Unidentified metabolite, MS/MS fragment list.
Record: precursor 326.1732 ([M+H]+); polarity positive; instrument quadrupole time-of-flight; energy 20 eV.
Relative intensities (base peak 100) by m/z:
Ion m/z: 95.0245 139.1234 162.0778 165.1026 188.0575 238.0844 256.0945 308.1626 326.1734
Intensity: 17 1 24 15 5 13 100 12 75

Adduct [M+H]+ -> M = 326.1732 - 1.0073 = 325.1659 Da
33 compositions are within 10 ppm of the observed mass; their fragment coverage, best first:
C16H19N7O +2.5 ppm, 100%
C15H23N3O5 +6.6 ppm, 85%
C8H20F5N7O +3.0 ppm, 75%
C12H24FN3O6 +3.1 ppm, 70%
C14H28ClNO5 +1.0 ppm, 67%
Of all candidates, C16H19N7O explains the product ions best (+2.5 ppm, RDBE 11).
How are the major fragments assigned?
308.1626 C16H18N7+, loss of water (H2O)
256.0945 C11H10N7O+, loss of C5H10
238.0844 C11H8N7+, loss of C5H12O
188.0575 C8H6N5O+, loss of C8H14N2
165.1026 C9H13N2O+, loss of C7H7N5
162.0778 C7H8N5+, loss of C9H12N2O
95.0245 C4H3N2O+, loss of C12H17N5
Matched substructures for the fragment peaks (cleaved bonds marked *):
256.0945 *n1nccc1C(=O)Nc1ccc(-n2cncn2)cn1
188.0575 *C(=O)Nc1ccc(-n2cncn2)cn1
165.1026 *C(=O)c1ccnn1C(CC)CC
162.0778 *Nc1ccc(-n2cncn2)cn1
Structure: CCC(CC)n1nccc1C(=O)Nc1ccc(-n2cncn2)cn1 (C16H19N7O).
